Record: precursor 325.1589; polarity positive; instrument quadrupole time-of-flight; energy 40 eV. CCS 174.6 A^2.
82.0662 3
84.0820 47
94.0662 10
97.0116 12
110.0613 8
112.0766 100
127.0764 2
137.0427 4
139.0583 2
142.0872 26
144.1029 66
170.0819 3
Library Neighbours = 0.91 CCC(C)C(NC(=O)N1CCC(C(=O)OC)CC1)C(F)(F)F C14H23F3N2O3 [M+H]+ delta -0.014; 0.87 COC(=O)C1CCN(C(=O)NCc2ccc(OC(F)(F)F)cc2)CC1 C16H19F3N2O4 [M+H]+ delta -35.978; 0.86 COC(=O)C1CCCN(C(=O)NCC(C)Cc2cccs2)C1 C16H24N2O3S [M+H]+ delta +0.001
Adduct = [M+H]+
Formula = C16H24N2O3S
Diagnostic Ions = 84.0820 = tetrahydropyridinium (piperidine type)
Smiles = COC(=O)C1CCN(C(=O)NCC(C)Cc2cccs2)CC1
